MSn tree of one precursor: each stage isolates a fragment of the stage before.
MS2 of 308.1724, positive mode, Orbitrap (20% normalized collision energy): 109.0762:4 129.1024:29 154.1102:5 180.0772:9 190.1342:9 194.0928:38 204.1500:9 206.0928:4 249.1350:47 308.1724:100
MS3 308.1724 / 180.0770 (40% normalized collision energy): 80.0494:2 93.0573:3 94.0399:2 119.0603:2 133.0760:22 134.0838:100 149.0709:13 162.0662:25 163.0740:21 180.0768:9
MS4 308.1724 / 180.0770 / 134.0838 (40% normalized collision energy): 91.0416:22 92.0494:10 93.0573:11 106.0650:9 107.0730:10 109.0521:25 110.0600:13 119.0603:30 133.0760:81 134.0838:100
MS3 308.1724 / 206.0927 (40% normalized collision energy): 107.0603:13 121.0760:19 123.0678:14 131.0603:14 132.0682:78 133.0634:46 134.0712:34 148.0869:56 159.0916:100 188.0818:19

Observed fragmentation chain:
C14H22N5O3+, minus C6H12N2O gives C8H10N3O2+, minus NO2 gives C8H10N2+
C14H22N5O3+, minus C4H10N2O gives C10H12N3O2+
Adduct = [M+H]+
Formula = C14H21N5O3
Smiles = CNC(=O)CN1CCCN(c2nccc(C)c2[N+](=O)[O-])CC1
